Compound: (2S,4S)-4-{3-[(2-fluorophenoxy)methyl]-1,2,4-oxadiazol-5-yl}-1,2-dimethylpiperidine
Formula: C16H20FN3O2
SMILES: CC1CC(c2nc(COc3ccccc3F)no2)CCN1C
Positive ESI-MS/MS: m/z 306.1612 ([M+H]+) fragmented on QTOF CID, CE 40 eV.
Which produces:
- 77.0394:16%
- 83.0863:19%
- 95.0296:17%
- 97.0455:40%
- 98.0971:100%
- 112.1126:38%
- 125.0400:26%
- 140.1075:58%
